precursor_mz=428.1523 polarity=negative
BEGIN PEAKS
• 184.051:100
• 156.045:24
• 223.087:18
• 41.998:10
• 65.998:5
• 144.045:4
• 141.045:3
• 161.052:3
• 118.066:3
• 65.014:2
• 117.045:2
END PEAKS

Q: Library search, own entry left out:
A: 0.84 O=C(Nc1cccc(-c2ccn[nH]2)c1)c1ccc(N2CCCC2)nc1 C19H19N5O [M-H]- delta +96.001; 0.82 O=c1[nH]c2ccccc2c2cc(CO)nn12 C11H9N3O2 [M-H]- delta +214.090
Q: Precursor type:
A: [M-H]-
Q: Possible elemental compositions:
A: C24H20FN5O2 (-1.2 ppm), C16H32NO8PS (+2.2 ppm), C10H27Cl2F2N9O3 (+3.2 ppm); 78 CHNOPSFCl formulas within 5 ppm
Q: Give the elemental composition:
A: C24H20FN5O2
Q: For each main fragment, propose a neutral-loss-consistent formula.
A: 223.087 C14H11N2O-, 184.051 C10H6N3O-, 156.045 C10H6NO-, 144.045 C9H6NO-, 41.998 CNO-
Q: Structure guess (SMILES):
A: CC(NC(=O)c1cn[nH]c1-c1ccccc1F)c1ccc(NC(=O)c2ccncc2)cc1
Q: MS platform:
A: Orbitrap ID-X
Q: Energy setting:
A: NCE 60
